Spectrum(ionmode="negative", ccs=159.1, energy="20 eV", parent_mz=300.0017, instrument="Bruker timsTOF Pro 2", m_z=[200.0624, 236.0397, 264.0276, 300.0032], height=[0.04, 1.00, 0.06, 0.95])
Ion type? [M-H]-
Formulas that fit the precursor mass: C11H9ClFN3O2S (+0.6 ppm), C6H12ClF3NO5P (-1.3 ppm), C13H10Cl2FNO2 (+5.7 ppm); 56 CHNOPSFCl formulas within 10 ppm
Composition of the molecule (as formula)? C11H9ClFN3O2S
Main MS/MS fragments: 264.0276 C11H7FN3O2S-
Determine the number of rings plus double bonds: 8
Can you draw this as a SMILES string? Cc1cc(S(=O)(=O)Nc2ncccn2)c(Cl)cc1F
